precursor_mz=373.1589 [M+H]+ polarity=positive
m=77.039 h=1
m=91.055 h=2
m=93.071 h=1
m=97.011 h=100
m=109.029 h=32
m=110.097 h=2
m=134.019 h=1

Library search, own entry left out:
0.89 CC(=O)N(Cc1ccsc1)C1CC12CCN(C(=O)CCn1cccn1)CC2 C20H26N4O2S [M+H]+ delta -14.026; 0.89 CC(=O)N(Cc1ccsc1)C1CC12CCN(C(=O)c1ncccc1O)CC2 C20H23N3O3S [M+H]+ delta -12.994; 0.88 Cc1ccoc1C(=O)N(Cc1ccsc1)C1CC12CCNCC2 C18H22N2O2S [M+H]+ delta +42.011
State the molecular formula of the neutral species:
C20H24N2O3S
Annotate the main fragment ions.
109.029 C6H5O2+; 97.011 C5H5S+
Output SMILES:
C(=O)(c1occc1C)N1CCC2(CC1)CC2N(Cc1ccsc1)C(C)=O
Which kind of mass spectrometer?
Bruker timsTOF Pro 2
Which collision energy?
60 eV
Collision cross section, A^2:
186.2
